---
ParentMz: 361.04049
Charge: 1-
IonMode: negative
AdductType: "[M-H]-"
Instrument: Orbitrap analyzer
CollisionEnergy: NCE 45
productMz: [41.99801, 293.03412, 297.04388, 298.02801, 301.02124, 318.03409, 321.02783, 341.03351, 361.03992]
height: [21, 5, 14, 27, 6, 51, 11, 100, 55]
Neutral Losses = FH (hydrogen fluoride) to 341.03351
Formula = C15H8F6N2O2
Rdbe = 10
Smiles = O=c1[nH]c2cc(C(F)(F)F)ccc2n1-c1cc(C(F)(F)F)ccc1O
